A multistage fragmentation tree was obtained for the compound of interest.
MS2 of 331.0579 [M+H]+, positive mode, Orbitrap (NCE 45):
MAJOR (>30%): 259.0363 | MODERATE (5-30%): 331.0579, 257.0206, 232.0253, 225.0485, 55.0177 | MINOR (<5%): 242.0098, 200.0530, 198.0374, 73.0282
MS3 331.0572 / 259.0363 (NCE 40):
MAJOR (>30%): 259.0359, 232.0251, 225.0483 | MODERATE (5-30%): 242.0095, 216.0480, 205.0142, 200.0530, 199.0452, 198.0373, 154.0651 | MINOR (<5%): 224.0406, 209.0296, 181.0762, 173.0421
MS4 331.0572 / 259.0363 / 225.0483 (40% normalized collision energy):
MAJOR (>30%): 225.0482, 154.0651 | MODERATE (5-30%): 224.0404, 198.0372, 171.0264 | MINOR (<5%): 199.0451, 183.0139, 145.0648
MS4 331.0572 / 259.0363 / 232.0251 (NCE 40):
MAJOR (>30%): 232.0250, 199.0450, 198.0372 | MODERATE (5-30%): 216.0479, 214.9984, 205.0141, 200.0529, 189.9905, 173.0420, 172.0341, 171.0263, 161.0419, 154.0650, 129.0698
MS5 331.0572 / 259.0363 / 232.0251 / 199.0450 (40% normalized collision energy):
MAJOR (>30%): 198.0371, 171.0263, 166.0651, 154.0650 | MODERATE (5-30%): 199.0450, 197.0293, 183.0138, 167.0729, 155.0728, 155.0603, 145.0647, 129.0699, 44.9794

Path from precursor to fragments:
C16H15N2O2S2+, minus C3H4O2 gives C13H11N2S2+, minus H2S gives C13H9N2S+
C16H15N2O2S2+, minus C3H4O2 gives C13H11N2S2+, minus CHN gives C12H10NS2+, minus HS gives C12H9NS+
Elemental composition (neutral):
C16H14N2O2S2
Compound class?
Organoheterocyclic compounds > Thienopyrimidines
What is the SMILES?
Cc1ccc(-c2csc3ncnc(SCCC(=O)O)c23)cc1
Name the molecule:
TTP 22
